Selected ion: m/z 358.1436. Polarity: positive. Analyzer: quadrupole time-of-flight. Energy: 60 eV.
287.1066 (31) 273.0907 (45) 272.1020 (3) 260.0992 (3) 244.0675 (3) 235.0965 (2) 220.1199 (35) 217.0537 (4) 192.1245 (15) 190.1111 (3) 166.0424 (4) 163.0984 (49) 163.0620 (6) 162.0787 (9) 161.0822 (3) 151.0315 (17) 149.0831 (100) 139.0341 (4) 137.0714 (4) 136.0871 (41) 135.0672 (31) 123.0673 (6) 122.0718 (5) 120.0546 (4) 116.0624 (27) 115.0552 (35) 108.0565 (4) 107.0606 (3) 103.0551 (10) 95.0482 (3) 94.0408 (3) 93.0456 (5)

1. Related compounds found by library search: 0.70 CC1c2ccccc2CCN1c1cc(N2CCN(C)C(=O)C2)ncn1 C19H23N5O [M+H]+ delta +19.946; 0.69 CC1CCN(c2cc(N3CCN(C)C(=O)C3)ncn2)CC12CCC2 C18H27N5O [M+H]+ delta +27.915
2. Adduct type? [M+H]+
3. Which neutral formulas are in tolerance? C18H20ClN5O (+1.9 ppm), C18H22F3NOS (-3.1 ppm), C13H20ClF4N5 (+5.6 ppm), C11H23N3O10 (-5.7 ppm), C14H26Cl2FN3O2 (-6.4 ppm); 72 CHNOPSFCl formulas within 10 ppm
4. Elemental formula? C18H20ClN5O
5. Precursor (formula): C18H21ClN5O+
6. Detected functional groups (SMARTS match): lactam; benzene ring; piperazine; pyrimidine; aryl chloride
7. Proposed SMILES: n1cnc(N2CCN(C)C(=O)C2)cc1N1CCc2cccc(Cl)c2C1
8. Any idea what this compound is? 4-[6-(8-chloro-1,2,3,4-tetrahydroisoquinolin-2-yl)pyrimidin-4-yl]-1-methylpiperazin-2-one
